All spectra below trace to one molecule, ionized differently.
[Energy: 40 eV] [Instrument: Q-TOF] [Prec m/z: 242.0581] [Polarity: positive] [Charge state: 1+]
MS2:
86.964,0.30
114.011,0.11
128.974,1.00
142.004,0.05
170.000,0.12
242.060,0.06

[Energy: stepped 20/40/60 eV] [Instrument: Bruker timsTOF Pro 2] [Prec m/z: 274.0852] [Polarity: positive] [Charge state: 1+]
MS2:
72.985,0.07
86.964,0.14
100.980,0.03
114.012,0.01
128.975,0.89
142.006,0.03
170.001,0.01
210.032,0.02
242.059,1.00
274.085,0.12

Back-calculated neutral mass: 273.0770 from 242.0581 as [M+H-CH3OH]+; 273.0779 from 274.0852 as [M+H]+.
Q: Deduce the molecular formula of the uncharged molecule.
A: C12H16ClNO4
Q: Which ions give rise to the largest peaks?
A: from the [M+H]+ precursor, 242.059 C11H13ClNO3+; 128.975 C5H2ClO2+; 72.985 C3H2Cl+
Q: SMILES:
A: COCC1CC(OC)CN1C(=O)c1ccoc1Cl
